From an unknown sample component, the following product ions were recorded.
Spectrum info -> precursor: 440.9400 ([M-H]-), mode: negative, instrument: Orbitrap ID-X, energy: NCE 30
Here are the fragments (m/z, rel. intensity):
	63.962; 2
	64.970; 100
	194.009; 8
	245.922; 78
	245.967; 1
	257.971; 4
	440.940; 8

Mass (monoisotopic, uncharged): 441.9479. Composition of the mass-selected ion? C16H14BrN2O2S3-. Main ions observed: 257.971 C9H8NO2S3-, 245.922 C7H5BrNO2S-, 194.009 C9H8NS2-, 64.970 HO2S-. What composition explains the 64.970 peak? HO2S-. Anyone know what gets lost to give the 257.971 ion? C7H6BrN. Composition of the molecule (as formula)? C16H15BrN2O2S3. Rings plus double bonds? 10. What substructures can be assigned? sulfonamide; benzene ring; thiophene; thiazole; aryl bromide. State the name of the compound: N-[(4-bromophenyl)methyl]-2-methyl-5-(2-methyl-1,3-thiazol-4-yl)thiophene-3-sulfonamide. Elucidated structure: n1c(-c2cc(S(=O)(=O)NCc3ccc(Br)cc3)c(C)s2)csc1C.
